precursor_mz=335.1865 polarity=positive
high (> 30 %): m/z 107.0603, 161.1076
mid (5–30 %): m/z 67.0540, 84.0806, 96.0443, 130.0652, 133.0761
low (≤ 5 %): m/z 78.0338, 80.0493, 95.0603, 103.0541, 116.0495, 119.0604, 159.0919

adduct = [M+H]+
neutral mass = 334.1794
formula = C20H22N4O
smiles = N#Cc1ccc(CCC(=O)NCC2CCCN2c2ccccn2)cc1
name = 3-(4-cyanophenyl)-N-((1-(pyridin-2-yl)pyrrolidin-2-yl)methyl)propanamide
instrument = Orbitrap ID-X
collision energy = NCE 60
